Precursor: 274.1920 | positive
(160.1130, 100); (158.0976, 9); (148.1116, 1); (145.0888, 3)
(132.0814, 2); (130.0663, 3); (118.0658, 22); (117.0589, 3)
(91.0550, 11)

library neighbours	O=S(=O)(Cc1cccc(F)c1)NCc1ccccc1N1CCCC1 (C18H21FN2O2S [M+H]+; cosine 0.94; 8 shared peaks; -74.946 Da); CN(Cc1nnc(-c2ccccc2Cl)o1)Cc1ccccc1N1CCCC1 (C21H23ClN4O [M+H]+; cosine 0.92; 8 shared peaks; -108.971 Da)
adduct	[M+H]+
neutral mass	273.1841
formula	C16H23N3O
fragments	160.1130 C11H14N+, 158.0976 C11H12N+, 118.0658 C8H8N+, 117.0589 C8H7N+, 91.0550 C7H7+
diagnostic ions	91.0550 = benzyl/tropylium
smiles	CN(Cc1ccccc1N1CCCC1)C(=O)C1(N)CC1
instrument	Bruker timsTOF Pro 2
collision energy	40 eV
ccs	161.3
